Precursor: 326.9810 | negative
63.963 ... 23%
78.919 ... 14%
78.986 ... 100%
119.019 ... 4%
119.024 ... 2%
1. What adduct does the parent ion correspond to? [M-H]-
2. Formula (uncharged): C12H13BrN2O2S
3. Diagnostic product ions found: 78.919 = bromide
4. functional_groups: sulfone; aniline nitrogen; nitrile; benzene ring; aryl bromide
5. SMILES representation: CS(=O)(=O)C1(CNc2ccc(Br)cc2C#N)CC1
6. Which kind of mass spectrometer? Bruker timsTOF Pro 2
7. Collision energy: 60 eV
8. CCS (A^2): 163.3
